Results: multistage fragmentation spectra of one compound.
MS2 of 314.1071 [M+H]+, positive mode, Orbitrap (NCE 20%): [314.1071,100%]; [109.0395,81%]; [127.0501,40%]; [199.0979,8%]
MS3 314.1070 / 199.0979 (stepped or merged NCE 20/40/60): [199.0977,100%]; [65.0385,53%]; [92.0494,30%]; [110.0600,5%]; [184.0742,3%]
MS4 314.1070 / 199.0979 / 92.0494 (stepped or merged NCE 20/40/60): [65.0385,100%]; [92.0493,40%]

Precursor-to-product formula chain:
C15H16N5OS+, minus C4H5NOS gives C11H11N4+, minus C5H5N3 gives C6H6N+
{"formula": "C15H15N5OS", "smiles": "Cc1csc(Nc2ccc(NC(=O)c3ccn(C)n3)cc2)n1"}
